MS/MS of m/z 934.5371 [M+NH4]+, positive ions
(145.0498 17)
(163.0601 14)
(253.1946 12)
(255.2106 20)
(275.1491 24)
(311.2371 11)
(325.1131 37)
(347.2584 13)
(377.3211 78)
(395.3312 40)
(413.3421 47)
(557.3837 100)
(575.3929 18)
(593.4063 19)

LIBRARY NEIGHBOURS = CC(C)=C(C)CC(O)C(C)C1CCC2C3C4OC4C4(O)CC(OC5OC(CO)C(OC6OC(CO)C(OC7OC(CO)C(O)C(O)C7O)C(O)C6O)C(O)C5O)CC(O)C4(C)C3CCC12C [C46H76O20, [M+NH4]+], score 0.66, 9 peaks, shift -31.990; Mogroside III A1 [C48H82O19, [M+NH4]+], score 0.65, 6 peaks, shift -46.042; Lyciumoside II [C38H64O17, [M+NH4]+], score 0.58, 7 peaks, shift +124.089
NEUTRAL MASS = 916.5032
FORMULA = C46H76O18
FRAGMENTS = 593.4063 C34H57O8+, 575.3929 C34H55O7+, 557.3837 C34H53O6+, 325.1131 C12H21O10+, 275.1491 C13H23O6+, 163.0601 C6H11O5+, 145.0498 C6H9O4+
SMILES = C1(O)C(O)C(COC2OC(CO)C(O)C(O)C2O)OC(OC2CC3=CCC4C5CCC(C(C)C(CC(C)=C(C)C)OC6OC(CO)C(O)C(O)C6O)C5(C)CCC4C3(C)C(O)C2)C1O
NAME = challenge-130
INSTRUMENT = Orbitrap ID-X
COLLISION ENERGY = 15% (normalized)
